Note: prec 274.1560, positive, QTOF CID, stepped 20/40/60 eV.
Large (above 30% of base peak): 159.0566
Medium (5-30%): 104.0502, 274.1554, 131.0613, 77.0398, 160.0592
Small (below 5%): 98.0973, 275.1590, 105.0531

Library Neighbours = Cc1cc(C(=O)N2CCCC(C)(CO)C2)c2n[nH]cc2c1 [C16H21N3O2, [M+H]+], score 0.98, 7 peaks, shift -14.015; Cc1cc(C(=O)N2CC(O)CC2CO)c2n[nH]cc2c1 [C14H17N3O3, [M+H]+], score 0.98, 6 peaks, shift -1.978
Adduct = [M+H]+
Neutral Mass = 273.1477
Formula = C15H19N3O2
Precursor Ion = C15H20N3O2+
Smiles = C1CC(CO)CCN1C(=O)c1cc(C)cc2c[nH]nc12
